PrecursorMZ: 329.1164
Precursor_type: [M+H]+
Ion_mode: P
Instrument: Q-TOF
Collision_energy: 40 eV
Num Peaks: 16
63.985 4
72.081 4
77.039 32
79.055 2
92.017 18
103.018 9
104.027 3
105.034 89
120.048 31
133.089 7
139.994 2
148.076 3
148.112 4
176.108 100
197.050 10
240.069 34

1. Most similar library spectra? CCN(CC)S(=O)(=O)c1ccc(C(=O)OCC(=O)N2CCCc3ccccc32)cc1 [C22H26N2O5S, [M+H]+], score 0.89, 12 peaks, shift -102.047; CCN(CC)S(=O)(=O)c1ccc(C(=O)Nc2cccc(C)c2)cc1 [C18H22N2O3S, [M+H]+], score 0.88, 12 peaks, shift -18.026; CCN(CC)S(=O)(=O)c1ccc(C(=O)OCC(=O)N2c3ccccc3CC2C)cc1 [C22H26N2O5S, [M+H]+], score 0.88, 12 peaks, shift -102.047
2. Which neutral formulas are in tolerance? C12H22F2N2O2S2 (+0.1 ppm), C14H20N2O5S (-0.5 ppm), C12H14F2N6O3 (-1.3 ppm), C15H16N6OS (-4.6 ppm), C15H21O6P (+4.7 ppm); 68 CHNOPSFCl formulas within 10 ppm
3. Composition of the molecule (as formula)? C14H20N2O5S
4. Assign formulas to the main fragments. 240.069 C11H14NO3S+, 197.050 C9H11NO2S+, 120.048 C4H10NOS+, 105.034 C7H5O+, 103.018 C7H3O+, 92.017 C2H6NOS+, 77.039 C6H5+, 72.081 C4H10N+
5. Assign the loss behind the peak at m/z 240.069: C3H7NO2
6. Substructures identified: ester; amide; methoxy; sulfonamide; benzene ring
7. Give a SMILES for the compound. CCN(CC)S(=O)(=O)c1ccc(C(=O)NCC(=O)OC)cc1
